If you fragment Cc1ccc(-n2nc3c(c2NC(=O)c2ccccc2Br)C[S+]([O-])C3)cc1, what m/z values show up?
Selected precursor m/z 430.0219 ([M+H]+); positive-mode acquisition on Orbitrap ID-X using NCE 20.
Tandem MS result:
{[182.9439, 39] = C7H4BrO+,[201.1018, 4],[300.1132, 3] = C19H14N3O+,[301.1212, 9] = C19H15N3O+,[368.0389, 6] = C18H15BrN3O+,[380.0391, 9] = C19H15BrN3O+,[382.0547, 80] = C19H17BrN3O+,[430.0218, 100] = C19H17BrN3O2S+}
